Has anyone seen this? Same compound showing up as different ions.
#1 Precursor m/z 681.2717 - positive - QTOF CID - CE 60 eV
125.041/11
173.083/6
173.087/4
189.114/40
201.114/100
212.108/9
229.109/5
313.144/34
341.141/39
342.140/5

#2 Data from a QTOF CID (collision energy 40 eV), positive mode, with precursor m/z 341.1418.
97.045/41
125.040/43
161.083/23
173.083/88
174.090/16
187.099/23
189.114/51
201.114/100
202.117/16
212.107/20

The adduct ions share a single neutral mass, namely 340.1322 from 681.2717 as [2M+H]+; 340.1345 from 341.1418 as [M+H]+.
{"formula": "C18H17FN4O2", "fragments": "from the [2M+H]+ precursor, 201.114 C11H13N4+, 189.114 C10H13N4+, 173.083 C9H9N4+", "smiles": "CCn1cnnc1-c1ccccc1NC(=O)COc1ccccc1F", "name": "N-[2-(4-ethyl-4H-1,2,4-triazol-3-yl)phenyl]-2-(2-fluorophenoxy)acetamide"}
